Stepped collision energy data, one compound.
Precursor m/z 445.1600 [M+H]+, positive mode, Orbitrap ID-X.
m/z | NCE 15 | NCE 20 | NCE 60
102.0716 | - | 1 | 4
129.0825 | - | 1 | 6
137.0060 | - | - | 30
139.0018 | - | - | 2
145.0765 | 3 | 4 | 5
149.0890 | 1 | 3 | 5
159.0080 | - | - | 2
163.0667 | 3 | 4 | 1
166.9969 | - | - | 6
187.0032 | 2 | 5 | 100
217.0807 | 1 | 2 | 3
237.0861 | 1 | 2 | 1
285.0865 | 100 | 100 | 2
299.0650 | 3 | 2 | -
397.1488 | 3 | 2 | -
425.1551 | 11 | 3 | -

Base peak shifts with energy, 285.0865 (C13H15F2N2OS+) first, then 187.0032 (C8H5F2OS+) at the top of the ramp.
1. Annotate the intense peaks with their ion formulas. 425.1551 C21H22FN6OS+; 285.0865 C13H15F2N2OS+; 187.0032 C8H5F2OS+; 137.0060 C7H5OS+
2. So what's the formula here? C21H22F2N6OS
3. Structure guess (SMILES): Cc1ccc(-n2nnnc2CN2CCN(C(=O)c3ccccc3SC(F)F)CC2)cc1
